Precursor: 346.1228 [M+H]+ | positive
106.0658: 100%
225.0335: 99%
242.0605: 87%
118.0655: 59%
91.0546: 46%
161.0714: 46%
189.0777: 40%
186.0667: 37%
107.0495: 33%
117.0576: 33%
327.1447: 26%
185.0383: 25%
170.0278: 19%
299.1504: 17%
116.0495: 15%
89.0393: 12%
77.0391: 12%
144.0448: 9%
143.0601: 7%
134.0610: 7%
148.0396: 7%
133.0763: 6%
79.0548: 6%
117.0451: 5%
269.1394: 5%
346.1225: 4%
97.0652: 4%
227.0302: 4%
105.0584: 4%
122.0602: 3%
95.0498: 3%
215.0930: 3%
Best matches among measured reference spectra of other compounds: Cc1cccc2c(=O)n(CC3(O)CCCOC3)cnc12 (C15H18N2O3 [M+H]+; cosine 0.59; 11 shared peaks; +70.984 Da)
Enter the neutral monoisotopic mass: 345.1147
Give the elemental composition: C17H19N3O3S
Functional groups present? sulfonamide; urea; benzene ring
In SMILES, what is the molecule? NS(=O)(=O)c1ccc(CNC(=O)N2CCC2c2ccccc2)cc1
What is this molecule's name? 2-phenyl-N-[(4-sulfamoylphenyl)methyl]azetidine-1-carboxamide
MS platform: Bruker timsTOF Pro 2
Which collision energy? 20/40/60 eV combined
Collision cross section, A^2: 182.4
